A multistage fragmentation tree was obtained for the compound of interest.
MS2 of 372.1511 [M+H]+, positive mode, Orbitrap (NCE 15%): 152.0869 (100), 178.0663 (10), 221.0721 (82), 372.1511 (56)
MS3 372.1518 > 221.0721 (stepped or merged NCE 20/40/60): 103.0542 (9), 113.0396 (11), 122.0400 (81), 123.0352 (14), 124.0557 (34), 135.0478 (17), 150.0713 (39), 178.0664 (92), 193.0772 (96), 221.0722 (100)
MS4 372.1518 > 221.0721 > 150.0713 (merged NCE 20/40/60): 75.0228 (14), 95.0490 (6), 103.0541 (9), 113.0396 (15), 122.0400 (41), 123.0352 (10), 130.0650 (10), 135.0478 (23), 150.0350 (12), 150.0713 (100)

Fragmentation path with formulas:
C20H20F2N3O2+ -(C9H10FN)-> C11H10FN2O2+ -(C2HNO2)-> C9H9FN+
formula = C20H19F2N3O2
smiles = O=C(NC1CCN(c2ccccc2F)C1=O)N1CCc2cc(F)ccc2C1
